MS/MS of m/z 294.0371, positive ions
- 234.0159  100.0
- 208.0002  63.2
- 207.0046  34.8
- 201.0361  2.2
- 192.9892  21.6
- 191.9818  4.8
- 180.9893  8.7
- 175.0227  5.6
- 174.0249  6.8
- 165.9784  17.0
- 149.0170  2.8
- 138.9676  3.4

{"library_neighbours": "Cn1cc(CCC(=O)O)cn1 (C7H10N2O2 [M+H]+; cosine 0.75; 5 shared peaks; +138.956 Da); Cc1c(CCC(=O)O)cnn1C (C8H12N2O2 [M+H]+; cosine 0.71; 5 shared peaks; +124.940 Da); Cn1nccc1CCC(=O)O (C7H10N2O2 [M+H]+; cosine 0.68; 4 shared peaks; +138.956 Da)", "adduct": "[M+H]+", "formula": "C12H11N3O2S2", "groups": "amide; methoxy; benzene ring; thiazole", "smiles": "COC(C)C(=O)Nc1nc2ccc3scnc3c2s1", "instrument": "Bruker timsTOF Pro 2", "collision_energy": "40 eV", "ccs": "163.9"}
